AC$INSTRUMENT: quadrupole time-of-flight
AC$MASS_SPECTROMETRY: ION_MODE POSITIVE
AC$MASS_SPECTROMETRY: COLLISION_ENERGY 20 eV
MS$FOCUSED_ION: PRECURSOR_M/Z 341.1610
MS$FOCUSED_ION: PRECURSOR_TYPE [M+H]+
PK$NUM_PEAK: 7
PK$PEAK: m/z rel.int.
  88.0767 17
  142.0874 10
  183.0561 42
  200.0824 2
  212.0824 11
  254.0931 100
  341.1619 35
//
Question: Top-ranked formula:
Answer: C18H20N4O3
Question: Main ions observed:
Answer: 254.0931 C14H12N3O2+, 183.0561 C11H7N2O+, 88.0767 C4H10NO+
Question: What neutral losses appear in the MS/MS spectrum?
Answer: C4H9NO (morpholine) to 254.0931
Question: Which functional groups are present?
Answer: amide; benzene ring; morpholine; pyrimidine
Question: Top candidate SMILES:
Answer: O=C(NCCC(=O)N1CCOCC1)c1cnc(-c2ccccc2)nc1
